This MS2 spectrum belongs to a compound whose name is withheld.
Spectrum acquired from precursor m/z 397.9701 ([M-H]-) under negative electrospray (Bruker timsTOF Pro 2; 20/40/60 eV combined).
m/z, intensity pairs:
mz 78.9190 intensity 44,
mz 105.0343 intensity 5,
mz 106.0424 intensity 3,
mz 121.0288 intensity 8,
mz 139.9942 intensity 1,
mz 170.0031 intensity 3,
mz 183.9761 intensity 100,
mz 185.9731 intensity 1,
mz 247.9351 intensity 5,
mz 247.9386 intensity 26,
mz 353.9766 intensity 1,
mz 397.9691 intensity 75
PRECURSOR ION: C15H13BrNO5S-
FORMULA: C15H14BrNO5S
GROUPS: carboxylic acid; methoxy; aniline nitrogen; sulfonamide; benzene ring; aryl bromide
SMILES: COc1ccc(C(=O)O)cc1S(=O)(=O)Nc1ccc(C)cc1Br
NAME: 3-[(2-bromo-4-methylphenyl)sulfamoyl]-4-methoxybenzoic acid
